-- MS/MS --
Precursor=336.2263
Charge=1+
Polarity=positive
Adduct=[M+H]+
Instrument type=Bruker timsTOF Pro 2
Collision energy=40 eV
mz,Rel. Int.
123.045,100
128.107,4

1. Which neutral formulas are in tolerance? C12H30N7O2P (-2.5 ppm), C19H27F2N3 (+5.1 ppm), C18H29N3O3 (-5.6 ppm); 15 CHNOPSFCl formulas within 10 ppm
2. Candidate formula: C18H29N3O3
3. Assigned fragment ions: 128.107 C7H14NO+, 123.045 C7H7O2+
4. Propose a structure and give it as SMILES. CCN1CCOC(CN2CCN(C(=O)c3c(C)coc3C)CC2)C1
